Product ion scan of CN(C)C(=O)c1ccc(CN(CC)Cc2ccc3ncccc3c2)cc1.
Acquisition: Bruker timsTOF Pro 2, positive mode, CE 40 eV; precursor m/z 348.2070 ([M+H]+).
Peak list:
|M/Z|relative abundance|assignment|
|:-:|:-:|:-:|
|142.0656|1.00|C10H8N+|
|144.0815|0.13|C10H10N+|
|134.0970|0.13|C9H12N+|
|197.1082|0.08|C13H13N2+|
|105.0339|0.07|C7H5O+|
|303.1501|0.07|C20H19N2O+|
|162.0921|0.07|C10H12NO+|
|160.0765|0.04|C10H10NO+|
|105.0702|0.04||
|115.0548|0.03|C9H7+|
|141.0578|0.03|C10H7N+|
|218.0976|0.02||
Collision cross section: 192.4
